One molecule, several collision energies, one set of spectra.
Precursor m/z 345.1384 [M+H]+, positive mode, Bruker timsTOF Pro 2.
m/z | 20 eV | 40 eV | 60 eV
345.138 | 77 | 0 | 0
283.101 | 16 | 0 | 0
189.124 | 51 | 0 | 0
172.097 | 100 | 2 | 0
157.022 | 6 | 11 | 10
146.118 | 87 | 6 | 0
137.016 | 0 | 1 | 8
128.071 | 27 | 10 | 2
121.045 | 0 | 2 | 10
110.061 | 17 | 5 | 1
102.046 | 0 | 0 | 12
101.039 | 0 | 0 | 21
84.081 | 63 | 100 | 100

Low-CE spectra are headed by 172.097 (C8H14NO3+); high-CE spectra are headed by 84.081 (C5H10N+).
Q: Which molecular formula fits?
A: C16H22ClFN2O3
Q: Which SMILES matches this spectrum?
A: CC(NC(=O)N1CCCC(OCCO)C1)c1c(F)cccc1Cl
